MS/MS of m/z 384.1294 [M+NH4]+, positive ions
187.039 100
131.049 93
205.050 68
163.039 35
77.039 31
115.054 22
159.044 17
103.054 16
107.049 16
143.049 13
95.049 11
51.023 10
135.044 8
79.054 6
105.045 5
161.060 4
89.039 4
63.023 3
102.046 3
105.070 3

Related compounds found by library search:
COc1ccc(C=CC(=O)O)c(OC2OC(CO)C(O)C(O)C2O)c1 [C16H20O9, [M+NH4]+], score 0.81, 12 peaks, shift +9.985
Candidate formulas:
C9H20ClFN4O8 (+0.6 ppm), C17H18O9 (+1.3 ppm), C8H18ClF3N8OS (-2.5 ppm); 71 CHNOPSFCl formulas within 5 ppm
Which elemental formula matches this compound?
C17H18O9
Calculated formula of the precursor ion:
C17H22NO9+
Key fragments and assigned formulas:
205.050 C11H9O4+; 187.039 C11H7O3+; 163.039 C9H7O3+; 159.044 C10H7O2+; 131.049 C9H7O+; 115.054 C9H7+; 103.054 C8H7+; 77.039 C6H5+
List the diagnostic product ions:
77.039 = phenyl
Substructures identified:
carboxylic acid; alcohol; glycoside; benzene ring; furan
Which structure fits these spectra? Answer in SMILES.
O=C(O)C=Cc1ccc2occc2c1OC1OC(CO)C(O)C(O)C1O
Instrument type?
Orbitrap ID-X, MSn scans merged into one pseudo-MS2
Energy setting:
NCE 15/20/40/60 merged
